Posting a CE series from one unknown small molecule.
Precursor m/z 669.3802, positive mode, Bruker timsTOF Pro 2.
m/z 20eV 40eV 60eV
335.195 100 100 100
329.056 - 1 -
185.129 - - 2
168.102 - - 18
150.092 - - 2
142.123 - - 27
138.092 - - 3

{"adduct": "[2M+H]+", "fragments": "335.195 C16H26F3N2O2+, 168.102 C9H14NO2+, 142.123 C8H16NO+", "formula": "C16H25F3N2O2", "smiles": "FC(F)(F)C1CCCC(NC(=O)N2CCC3(CCOCC3)C2)C1"}
